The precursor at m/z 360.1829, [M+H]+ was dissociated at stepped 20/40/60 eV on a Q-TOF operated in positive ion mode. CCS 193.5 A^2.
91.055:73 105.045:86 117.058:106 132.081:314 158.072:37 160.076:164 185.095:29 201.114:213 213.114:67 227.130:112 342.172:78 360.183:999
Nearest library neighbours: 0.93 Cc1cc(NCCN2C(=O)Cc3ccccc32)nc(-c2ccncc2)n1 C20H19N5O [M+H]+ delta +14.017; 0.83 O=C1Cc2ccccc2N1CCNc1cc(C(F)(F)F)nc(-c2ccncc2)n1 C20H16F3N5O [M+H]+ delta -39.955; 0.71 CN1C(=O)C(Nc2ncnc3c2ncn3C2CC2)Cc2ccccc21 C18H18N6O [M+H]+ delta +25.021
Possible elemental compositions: C21H21N5O (+2.8 ppm), C14H31Cl2N3O3 (+3.8 ppm), C18H27F2NO2S (+7.1 ppm), C19H31Cl2NO (-7.4 ppm), C14H28ClF2N3O3 (-8.6 ppm); 49 CHNOPSFCl formulas within 10 ppm
Composition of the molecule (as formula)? C21H21N5O
Exercise: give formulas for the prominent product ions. 227.130 C13H15N4+; 201.114 C11H13N4+; 160.076 C10H10NO+; 132.081 C9H10N+; 117.058 C8H7N+
2D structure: CCc1cc(NCCN2C(=O)Cc3ccccc32)nc(-c2ccncc2)n1
Name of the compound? 1-(2-{[6-ethyl-2-(pyridin-4-yl)pyrimidin-4-yl]amino}ethyl)-2,3-dihydro-1H-indol-2-one
